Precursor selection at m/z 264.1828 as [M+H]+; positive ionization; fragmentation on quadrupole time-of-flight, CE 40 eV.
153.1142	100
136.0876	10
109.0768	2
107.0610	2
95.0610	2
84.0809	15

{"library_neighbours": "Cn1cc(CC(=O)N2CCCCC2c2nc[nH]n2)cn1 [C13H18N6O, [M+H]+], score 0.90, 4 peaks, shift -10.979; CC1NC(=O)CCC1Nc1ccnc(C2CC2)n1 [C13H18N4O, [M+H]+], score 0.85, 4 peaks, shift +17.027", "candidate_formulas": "C11H26N3O2P (-2.8 ppm), C13H21N5O (+3.5 ppm), C12H25NO5 (+8.6 ppm), C10H25N5OS (-9.3 ppm); 7 CHNOPSFCl formulas within 10 ppm", "formula": "C13H21N5O", "fragments": "153.1142 C7H13N4+; 136.0876 C7H10N3+; 84.0809 C5H10N+", "smiles": "Cc1cc(N(C)C)nc(NC2CCCCNC2=O)n1", "name": "3-{[4-(dimethylamino)-6-methylpyrimidin-2-yl]amino}azepan-2-one"}
